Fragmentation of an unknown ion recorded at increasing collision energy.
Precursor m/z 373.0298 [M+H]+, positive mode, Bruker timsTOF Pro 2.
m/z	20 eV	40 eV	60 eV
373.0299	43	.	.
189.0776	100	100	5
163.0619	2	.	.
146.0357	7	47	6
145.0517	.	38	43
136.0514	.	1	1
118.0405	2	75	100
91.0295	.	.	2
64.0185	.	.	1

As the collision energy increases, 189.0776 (C9H9N4O+) gives way to 118.0405 (C6H4N3+) as the dominant ion.
1. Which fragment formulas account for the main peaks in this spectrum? 189.0776 C9H9N4O+, 146.0357 C7H4N3O+, 145.0517 C7H5N4+, 118.0405 C6H4N3+
2. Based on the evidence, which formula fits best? C16H13BrN4O2
3. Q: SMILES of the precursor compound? O=C(c1ccc2nc[nH]c2n1)N1CCOc2ccc(Br)cc2C1
